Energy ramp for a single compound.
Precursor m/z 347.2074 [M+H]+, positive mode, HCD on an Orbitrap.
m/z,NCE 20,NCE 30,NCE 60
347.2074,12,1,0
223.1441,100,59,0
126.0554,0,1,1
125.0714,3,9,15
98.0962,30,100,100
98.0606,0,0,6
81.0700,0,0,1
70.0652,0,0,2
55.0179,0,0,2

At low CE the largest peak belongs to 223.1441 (C12H19N2O2+); by high CE, 98.0962 (C6H12N+) is largest.
FRAGMENTS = 223.1441 C12H19N2O2+, 125.0714 C6H9N2O+, 98.0962 C6H12N+
FORMULA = C18H26N4O3
SMILES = Cc1ncnc(OCC2CCN(C(=O)C3CCC(=O)NC3)CC2)c1C
